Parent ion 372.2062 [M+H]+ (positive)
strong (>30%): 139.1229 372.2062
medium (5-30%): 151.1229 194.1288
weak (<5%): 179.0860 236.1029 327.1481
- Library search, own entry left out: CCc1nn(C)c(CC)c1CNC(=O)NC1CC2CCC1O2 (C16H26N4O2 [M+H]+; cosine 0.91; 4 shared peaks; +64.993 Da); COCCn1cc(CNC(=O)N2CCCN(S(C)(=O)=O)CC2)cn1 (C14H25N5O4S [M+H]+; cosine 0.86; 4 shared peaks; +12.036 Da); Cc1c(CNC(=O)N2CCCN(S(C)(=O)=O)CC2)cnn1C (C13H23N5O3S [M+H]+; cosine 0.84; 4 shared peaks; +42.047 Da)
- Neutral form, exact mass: 371.1991
- Formulas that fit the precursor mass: C16H29N5O3S (-0.5 ppm), C14H23F2N9O (-1.2 ppm), C16H26F5N3O (-1.8 ppm), C16H27ClFN7 (-3.0 ppm); 24 CHNOPSFCl formulas within 5 ppm
- Empirical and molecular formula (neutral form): C16H29N5O3S
- Elemental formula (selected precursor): C16H30N5O3S+
- Enter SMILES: CCc1nn(C)c(CC)c1CNC(=O)N1CCC(CS(N)(=O)=O)CC1
- Instrument: Orbitrap ID-X
- Collision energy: 20% (normalized)
